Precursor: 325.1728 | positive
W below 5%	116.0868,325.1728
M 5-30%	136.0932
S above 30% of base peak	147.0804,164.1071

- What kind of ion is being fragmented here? [M+H]+
- Monoisotopic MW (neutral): 324.1649
- Formulas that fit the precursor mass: C10H22F2N8S (-0.3 ppm), C14H23F3N2O3 (-1.7 ppm), C17H22F2N2O2 (+1.8 ppm), C11H24N4O7 (+3.2 ppm), C15H27F2O3P (-3.3 ppm); 15 CHNOPSFCl formulas within 5 ppm
- Elemental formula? C17H22F2N2O2
- Identify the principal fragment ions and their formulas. 164.1071 C10H14NO+; 147.0804 C10H11O+; 136.0932 C6H12F2N+
- Anyone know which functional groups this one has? urea, benzene ring
- Putative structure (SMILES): O=C(NCC1CCOc2ccccc21)NC1CCC(F)(F)CC1
- Instrument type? Orbitrap ID-X
- Collision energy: NCE 20
